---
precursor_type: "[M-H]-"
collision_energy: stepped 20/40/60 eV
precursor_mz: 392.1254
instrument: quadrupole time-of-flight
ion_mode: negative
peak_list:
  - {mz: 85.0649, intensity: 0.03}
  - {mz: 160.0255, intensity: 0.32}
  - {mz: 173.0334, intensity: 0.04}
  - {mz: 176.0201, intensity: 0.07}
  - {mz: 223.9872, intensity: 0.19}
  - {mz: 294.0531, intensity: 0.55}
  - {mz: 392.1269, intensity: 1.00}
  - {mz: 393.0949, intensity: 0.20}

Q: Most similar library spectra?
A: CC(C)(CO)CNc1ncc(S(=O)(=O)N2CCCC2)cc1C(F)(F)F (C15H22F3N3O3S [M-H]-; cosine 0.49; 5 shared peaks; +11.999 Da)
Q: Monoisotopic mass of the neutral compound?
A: 393.1334
Q: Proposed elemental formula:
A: C16H22F3N3O3S
Q: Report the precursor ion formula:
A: C16H21F3N3O3S-
Q: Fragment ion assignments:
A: 294.0531 C10H11F3N3O2S-, 223.9872 C6H3F3N2O2S-, 173.0334 C7H4F3N2-
Q: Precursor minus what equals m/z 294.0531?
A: C6H10O
Q: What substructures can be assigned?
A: alcohol, sulfonamide, pyridine, pyrrolidine, trifluoromethyl
Q: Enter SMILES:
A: O=S(=O)(c1cnc(NCCC2(O)CCC2)c(C(F)(F)F)c1)N1CCCC1
Q: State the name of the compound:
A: 1-(2-{[5-(pyrrolidine-1-sulfonyl)-3-(trifluoromethyl)pyridin-2-yl]amino}ethyl)cyclobutan-1-ol
